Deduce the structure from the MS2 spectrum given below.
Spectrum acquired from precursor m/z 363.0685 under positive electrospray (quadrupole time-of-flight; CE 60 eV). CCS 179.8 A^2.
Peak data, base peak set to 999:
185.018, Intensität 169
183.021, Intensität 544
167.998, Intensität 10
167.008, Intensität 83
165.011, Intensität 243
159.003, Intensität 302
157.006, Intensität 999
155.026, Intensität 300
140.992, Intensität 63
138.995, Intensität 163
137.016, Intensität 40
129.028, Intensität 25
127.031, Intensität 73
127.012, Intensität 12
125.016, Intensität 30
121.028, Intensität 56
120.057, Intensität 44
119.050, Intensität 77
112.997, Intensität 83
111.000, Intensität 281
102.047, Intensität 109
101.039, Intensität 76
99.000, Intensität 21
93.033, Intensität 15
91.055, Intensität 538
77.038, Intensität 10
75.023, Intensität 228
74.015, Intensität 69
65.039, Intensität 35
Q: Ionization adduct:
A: [M+H]+
Q: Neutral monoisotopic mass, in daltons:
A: 362.0604
Q: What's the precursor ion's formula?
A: C16H16ClN4O2S+
Q: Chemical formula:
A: C16H15ClN4O2S
Q: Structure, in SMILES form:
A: c1(C)cc(C)nc2nc(SCc3cc(Cl)c4c(c3)OCCO4)nn12
